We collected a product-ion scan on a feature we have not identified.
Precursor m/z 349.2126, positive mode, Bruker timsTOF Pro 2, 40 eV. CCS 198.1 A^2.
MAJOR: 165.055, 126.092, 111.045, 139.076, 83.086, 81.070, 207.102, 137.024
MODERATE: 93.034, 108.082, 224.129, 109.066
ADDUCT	[M+H]+
FORMULA	C19H28N2O4
GROUPS	amide; benzene ring
SMILES	CCCOc1ccc(C(=O)NC2CCC(C(N)=O)CC2)cc1OCC
